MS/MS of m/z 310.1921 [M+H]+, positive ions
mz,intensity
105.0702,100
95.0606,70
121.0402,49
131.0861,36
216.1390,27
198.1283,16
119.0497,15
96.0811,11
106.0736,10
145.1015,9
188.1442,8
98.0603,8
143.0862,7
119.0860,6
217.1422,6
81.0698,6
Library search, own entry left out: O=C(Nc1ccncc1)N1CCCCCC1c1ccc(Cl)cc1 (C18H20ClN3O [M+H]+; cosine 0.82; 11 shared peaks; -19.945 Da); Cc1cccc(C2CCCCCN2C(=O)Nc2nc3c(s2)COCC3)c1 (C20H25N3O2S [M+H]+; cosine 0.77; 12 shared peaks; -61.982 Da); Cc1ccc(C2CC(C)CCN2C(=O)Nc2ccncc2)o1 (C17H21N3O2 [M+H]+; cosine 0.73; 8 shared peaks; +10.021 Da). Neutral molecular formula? C19H23N3O. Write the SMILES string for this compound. Cc1cccc(C2CCCCCN2C(=O)Nc2ccncc2)c1. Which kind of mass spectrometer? Bruker timsTOF Pro 2. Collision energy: 40 eV. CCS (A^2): 179.7.
